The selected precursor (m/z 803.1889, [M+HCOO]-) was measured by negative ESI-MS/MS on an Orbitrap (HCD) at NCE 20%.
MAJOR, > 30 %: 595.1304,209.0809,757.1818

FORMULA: C32H38O21
PRECURSOR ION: C33H39O23-
FRAGMENTS: 757.1818 C32H37O21-; 595.1304 C26H27O16-
CLASS: Flavonoid glycosides
GROUPS: phenol, alcohol, glycoside, benzene ring
SMILES: O=c1c(OC2OC(CO)C(O)C(OC3OC(CO)C(O)C(O)C3OC3OCC(O)C(O)C3O)C2O)c(-c2ccc(O)c(O)c2)oc2cc(O)cc(O)c12
